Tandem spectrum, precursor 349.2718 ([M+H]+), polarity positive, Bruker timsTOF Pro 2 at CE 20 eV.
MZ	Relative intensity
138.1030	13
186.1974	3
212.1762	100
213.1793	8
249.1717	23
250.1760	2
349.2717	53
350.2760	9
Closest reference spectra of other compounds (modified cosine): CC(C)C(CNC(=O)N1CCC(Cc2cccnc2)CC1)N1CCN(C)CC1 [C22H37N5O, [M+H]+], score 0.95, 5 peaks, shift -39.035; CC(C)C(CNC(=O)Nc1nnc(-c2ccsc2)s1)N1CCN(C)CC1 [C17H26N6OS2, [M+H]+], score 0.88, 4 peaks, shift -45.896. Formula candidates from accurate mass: C18H32N6O (+2.2 ppm), C20H38F2S (-4.9 ppm), C20H41ClS (+8.0 ppm), C18H37FN2OS (+9.9 ppm); 14 CHNOPSFCl formulas within 10 ppm. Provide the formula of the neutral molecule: C18H32N6O. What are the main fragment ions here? 249.1717 C13H21N4O+; 212.1762 C11H22N3O+; 186.1974 C10H24N3+; 138.1030 C7H12N3+. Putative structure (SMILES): CN1CCN(CCC(C)(C)NC(=O)NC2CCc3[nH]cnc3C2)CC1.
